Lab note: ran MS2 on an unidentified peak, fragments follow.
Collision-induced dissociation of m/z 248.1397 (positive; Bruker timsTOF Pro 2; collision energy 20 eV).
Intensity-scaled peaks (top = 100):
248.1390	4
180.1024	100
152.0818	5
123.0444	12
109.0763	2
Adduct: [M+H]+
Formula: C13H17N3O2
Smiles: CCc1ccc(C(=O)NC(C)Cn2cccn2)o1
